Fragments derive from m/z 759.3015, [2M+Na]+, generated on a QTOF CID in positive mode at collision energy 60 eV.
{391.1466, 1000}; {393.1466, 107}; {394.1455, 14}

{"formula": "C21H24N2O2S"}
